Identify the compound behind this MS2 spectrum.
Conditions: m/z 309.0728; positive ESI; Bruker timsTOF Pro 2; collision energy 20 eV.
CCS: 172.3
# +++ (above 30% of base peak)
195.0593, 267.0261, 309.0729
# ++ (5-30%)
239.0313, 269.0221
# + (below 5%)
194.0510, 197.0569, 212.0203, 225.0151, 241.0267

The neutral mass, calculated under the [M+H]+ assumption, is 309.0728 - 1.0073 = 308.0655 Da.
Of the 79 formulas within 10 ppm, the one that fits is C14H16N2O2S2 (+0.7 ppm, RDBE 8).
Fragment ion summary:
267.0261 C11H11N2O2S2+, loss of C3H6
239.0313 C10H11N2OS2+, loss of C4H6O
225.0151 C9H9N2OS2+, loss of C5H8O
195.0593 C9H11N2OS+, loss of C5H6OS
194.0510 C9H10N2OS+, loss of C5H7OS
Fragments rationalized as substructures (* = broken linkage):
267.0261 *SCC(=O)Nc1nc(-c2cc(C)oc2C)cs1
195.0593 *Nc1nc(-c2cc(C)oc2C)cs1
194.0510 *Nc1nc(-c2cc(C)oc2C)cs1
Record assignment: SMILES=C=CCSCC(=O)Nc1nc(-c2cc(C)oc2C)cs1; formula=C14H16N2O2S2
